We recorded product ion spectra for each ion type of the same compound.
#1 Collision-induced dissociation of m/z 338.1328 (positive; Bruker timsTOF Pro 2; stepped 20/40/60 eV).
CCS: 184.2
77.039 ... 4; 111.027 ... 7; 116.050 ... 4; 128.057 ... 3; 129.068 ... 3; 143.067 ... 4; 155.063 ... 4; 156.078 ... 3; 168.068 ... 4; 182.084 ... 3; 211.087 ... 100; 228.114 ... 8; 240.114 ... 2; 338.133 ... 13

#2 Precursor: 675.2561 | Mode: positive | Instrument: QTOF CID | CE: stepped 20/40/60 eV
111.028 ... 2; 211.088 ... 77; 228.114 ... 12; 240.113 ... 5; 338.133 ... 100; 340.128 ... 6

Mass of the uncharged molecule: 337.1255 from 338.1328 as [M+H]+, 337.1244 from 675.2561 as [2M+H]+.
Formula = C19H19N3OS
Fragments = from the [M+H]+ precursor, 228.114 C13H14N3O+; 211.087 C13H11N2O+; 168.068 C11H8N2+; 111.027 C6H7S+; 77.039 C6H5+
Name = 3-cyclopropyl-1-phenyl-N-[2-(thiophen-2-yl)ethyl]-1H-pyrazole-5-carboxamide
Smiles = O=C(NCCc1cccs1)c1cc(C2CC2)nn1-c1ccccc1
